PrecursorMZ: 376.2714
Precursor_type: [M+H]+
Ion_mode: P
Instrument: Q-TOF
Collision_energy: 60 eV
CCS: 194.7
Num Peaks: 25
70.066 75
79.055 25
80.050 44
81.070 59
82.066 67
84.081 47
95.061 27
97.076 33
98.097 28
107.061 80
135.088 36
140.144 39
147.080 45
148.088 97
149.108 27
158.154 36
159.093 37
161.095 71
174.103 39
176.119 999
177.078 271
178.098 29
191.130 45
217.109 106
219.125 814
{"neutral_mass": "375.2634", "formula": "C20H33N5O2", "fragments": "219.125 C11H15N4O+; 177.078 C8H9N4O+; 176.119 C10H14N3+", "diagnostic_ions": "84.081 = tetrahydropyridinium (piperidine type), 70.066 = pyrrolinium (proline/pyrrolidine immonium)", "groups": "alcohol, urea, piperidine, pyrrolidine, pyrimidine", "smiles": "c1(C)cc(CNC(=O)N2CCCC(CO)(C(C)C)C2)nc(N2CCCC2)n1"}
